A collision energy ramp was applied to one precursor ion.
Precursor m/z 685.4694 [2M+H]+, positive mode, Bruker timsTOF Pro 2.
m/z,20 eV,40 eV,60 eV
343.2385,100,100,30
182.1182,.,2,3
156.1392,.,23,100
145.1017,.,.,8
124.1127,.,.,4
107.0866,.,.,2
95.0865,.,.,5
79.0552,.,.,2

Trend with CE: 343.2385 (C21H31N2O2+) dominant early, 156.1392 (C9H18NO+) dominant late.
{"fragments": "343.2385 C21H31N2O2+, 156.1392 C9H18NO+", "formula": "C21H30N2O2", "smiles": "C1N(C(=O)NC2CC(c3ccccc3C)C2)CC1(COC)C1CCC1", "name": "3-cyclobutyl-3-(methoxymethyl)-N-[(1r,3r)-3-(2-methylphenyl)cyclobutyl]azetidine-1-carboxamide"}
